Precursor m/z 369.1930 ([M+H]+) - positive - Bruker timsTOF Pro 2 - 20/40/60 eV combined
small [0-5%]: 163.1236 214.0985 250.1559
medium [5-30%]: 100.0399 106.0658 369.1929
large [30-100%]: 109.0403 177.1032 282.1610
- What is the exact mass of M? 368.1848
- m/z 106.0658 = C7H8N+
- What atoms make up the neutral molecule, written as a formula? C20H24N4O3
- Present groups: amide, carbamate, benzene ring, pyrazole
- Which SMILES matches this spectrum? Cc1c(C(=O)Nc2ccc(CN3CCOC3=O)cc2)cnn1C1CCCC1
